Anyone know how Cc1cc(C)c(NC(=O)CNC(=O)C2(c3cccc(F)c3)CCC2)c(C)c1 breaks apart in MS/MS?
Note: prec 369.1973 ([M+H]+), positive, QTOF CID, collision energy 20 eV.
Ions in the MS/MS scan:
Mass: 136.113 149.077 177.071 206.098 234.093 351.186 369.197
rel. int.: 100 79 15 44 100 2 2
assignment: [C9H14N+] [C10H10F+] [C11H10FO+] [C12H13FNO+] [C13H13FNO2+] [C22H24FN2O+] [C22H26FN2O2+]
CCS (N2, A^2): 190.9
